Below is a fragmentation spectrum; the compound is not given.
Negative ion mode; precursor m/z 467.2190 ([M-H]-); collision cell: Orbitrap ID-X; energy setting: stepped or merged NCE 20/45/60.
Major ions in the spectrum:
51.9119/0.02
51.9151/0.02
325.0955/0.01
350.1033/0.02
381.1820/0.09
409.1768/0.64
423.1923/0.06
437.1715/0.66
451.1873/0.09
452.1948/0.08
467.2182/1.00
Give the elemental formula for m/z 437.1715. C25H21N6O2-
What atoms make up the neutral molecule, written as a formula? C27H28N6O2
Enter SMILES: COc1ccc(-c2nc3ccc(-c4nc5ccc(N6CCN(C)CC6)cc5[nH]4)cc3[nH]2)cc1OC
